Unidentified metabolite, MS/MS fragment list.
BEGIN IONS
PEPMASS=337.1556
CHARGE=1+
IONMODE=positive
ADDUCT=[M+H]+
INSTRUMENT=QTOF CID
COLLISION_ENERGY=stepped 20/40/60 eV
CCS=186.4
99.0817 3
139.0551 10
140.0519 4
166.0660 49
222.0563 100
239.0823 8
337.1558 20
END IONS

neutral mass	336.1474
precursor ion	C20H21N2O3+
fragments	239.0823 C14H11N2O2+; 222.0563 C14H8NO2+; 166.0660 C12H8N+
formula	C20H20N2O3
rdbe	12
groups	amide, benzene ring
smiles	CC1(CNC(=O)c2ccc3nc(-c4ccccc4)oc3c2)CCCO1
